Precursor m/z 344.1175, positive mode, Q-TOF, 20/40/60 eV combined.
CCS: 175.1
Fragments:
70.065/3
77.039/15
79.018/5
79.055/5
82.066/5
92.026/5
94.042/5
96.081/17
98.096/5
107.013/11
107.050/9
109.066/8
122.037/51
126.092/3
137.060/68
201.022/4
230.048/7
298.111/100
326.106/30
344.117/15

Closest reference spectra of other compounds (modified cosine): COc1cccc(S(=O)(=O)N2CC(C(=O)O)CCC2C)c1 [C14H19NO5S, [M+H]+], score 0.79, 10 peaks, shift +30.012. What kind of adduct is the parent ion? [M+H]+. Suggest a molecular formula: C15H21NO6S. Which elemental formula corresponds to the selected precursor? C15H22NO6S+. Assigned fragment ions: 326.106 C15H20NO5S+, 298.111 C14H20NO4S+, 137.060 C8H9O2+, 122.037 C7H6O2+, 107.050 C7H7O+, 107.013 C6H3O2+, 96.081 C6H10N+, 77.039 C6H5+. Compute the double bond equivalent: 6. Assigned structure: COc1cc(OC)cc(S(=O)(=O)N2CCC(C(=O)O)C(C)C2)c1. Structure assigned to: 1-(3,5-dimethoxybenzenesulfonyl)-3-methylpiperidine-4-carboxylic acid.
